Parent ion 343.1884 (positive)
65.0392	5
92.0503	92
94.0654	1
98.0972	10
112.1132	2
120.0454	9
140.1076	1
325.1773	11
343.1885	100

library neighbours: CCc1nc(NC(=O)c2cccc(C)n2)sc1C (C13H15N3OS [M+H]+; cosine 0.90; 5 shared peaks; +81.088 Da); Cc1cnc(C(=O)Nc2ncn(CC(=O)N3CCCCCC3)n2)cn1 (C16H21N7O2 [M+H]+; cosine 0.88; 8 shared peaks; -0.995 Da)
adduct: [M+H]+
candidate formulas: C17H22N6O2 (+2.0 ppm), C22H24F2O (+4.7 ppm), C15H32Cl2N2O2 (-8.7 ppm); 47 CHNOPSFCl formulas within 10 ppm
formula: C17H22N6O2
fragments: 325.1773 C17H21N6O+, 98.0972 C6H12N+, 92.0503 C6H6N+
rdbe: 10
smiles: Cc1cccc(C(=O)Nc2ncn(CC(=O)N3CCCCCC3)n2)n1
instrument: Bruker timsTOF Pro 2
collision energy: stepped 20/40/60 eV
ccs: 188.9
